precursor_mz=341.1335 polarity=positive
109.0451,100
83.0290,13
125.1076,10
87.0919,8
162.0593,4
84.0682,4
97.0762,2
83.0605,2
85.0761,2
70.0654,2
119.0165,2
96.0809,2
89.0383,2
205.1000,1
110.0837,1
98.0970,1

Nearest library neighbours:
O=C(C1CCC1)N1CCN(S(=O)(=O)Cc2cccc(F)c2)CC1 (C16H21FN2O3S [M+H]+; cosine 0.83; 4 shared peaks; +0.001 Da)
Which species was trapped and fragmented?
[M+H]+
Give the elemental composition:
C16H21FN2O3S
Are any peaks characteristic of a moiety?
109.0451 = fluorobenzyl
What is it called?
3-{4-[2-(2-fluorophenyl)acetyl]piperazin-1-yl}-1lambda6-thiolane-1,1-dione
Best-matching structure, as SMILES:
O=C(Cc1ccccc1F)N1CCN(C2CCS(=O)(=O)C2)CC1
Which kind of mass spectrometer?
Bruker timsTOF Pro 2
Which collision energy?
60 eV
Collision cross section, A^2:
178.1
